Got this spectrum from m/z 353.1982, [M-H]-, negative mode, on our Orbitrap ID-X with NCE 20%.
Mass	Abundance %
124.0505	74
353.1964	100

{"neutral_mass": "354.2056", "formula": "C20H26N4O2", "rdbe": "10", "smiles": "Cc1cc(C(=O)N2CCC(O)(c3ccccc3)C(N3CCCC3)C2)n[nH]1", "name": "1-(3-METHYL-1H-PYRAZOLE-5-CARBONYL)-4-PHENYL-3-(PYRROLIDIN-1-YL)PIPERIDIN-4-OL"}
